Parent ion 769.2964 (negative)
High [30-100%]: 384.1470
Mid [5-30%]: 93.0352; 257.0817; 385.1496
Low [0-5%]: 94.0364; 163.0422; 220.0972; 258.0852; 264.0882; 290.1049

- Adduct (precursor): [2M-H]-
- Empirical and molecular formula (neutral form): C21H23NO6
- Product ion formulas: 384.1470 C21H22NO6-; 290.1049 C15H16NO5-; 257.0817 C15H13O4-; 93.0352 C6H5O-
- Substructures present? carboxylic acid, amide, benzene ring, morpholine
- Enter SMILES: O=C(O)CC1CN(C(=O)c2ccccc2OCCOc2ccccc2)CCO1
- MS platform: Bruker timsTOF Pro 2
- Which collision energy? 40 eV
- CCS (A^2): 269.1
